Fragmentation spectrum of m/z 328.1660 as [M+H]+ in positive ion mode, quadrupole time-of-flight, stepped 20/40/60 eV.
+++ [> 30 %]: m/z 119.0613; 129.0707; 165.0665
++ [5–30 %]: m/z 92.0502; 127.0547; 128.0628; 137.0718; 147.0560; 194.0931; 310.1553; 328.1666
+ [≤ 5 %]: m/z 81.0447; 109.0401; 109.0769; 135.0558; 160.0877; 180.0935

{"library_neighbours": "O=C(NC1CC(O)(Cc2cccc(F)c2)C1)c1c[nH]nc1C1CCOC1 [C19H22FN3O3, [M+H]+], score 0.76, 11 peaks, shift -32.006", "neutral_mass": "327.1583", "candidate_formulas": "C18H21N3O3 (+1.3 ppm), C13H30ClN3S2 (+5.4 ppm), C16H18FN7 (-6.3 ppm), C13H27F2N3S2 (-8.3 ppm); 36 CHNOPSFCl formulas within 10 ppm", "formula": "C18H21N3O3", "fragments": "165.0665 C8H9N2O2+; 129.0707 C10H9+; 119.0613 C7H7N2+", "groups": "amide, alcohol, benzene ring, pyrazole", "name": "N-[(2-hydroxy-2,3-dihydro-1H-inden-2-yl)methyl]-3-(oxolan-3-yl)-1H-pyrazole-4-carboxamide", "smiles": "O=C(NCC1(O)Cc2ccccc2C1)c1c[nH]nc1C1CCOC1"}
